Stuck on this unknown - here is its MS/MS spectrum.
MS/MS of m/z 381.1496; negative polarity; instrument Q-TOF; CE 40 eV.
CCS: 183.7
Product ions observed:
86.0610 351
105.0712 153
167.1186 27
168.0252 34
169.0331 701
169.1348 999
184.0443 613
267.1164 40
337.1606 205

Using [M-H]-, the arithmetic 381.1496 + 1.0073 gives 382.1569 Da for M.
Of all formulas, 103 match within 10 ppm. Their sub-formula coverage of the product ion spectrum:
C11H26N8O3S2 -0.1 ppm, 100%
C17H24FN4O3P -0.3 ppm, 100%
C16H20F2N6O3 +1.0 ppm, 100%
C18H26N2O5S +1.7 ppm, 100%
C13H21F3N6O4 -2.0 ppm, 99%
No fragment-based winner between C18H26N2O5S and C11H26N8O3S2; C18H26N2O5S is assigned (+1.7 ppm, RDBE 7).
The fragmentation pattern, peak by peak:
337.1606 C17H25N2O3S-, loss of carbon dioxide (CO2)
267.1164 C13H19N2O2S-, loss of C5H6O3
184.0443 C8H10NO2S-, loss of C10H15NO3
169.1348 C9H17N2O-, loss of C9H8O4S
169.0331 C8H9O2S-, loss of C10H16N2O3
168.0252 C8H8O2S-, loss of C10H17N2O3
105.0712 C8H9-, loss of C10H16N2O5S
86.0610 C4H8NO-, loss of C14H17NO4S
Bond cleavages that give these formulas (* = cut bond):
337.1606 *c1c(C)ccc(S(=O)(=O)N2CCCC(NC(=O)C(C)C)C2)c1C
267.1164 *NC1CCCN(S(=O)(=O)c2ccc(C)c(*)c2C)C1
169.1348 *N1CCCC(NC(=O)C(C)C)C1
169.0331 *c1c(C)ccc(S(*)(=O)=O)c1C
Structure: Cc1ccc(S(=O)(=O)N2CCCC(NC(=O)C(C)C)C2)c(C)c1C(=O)O (C18H26N2O5S).
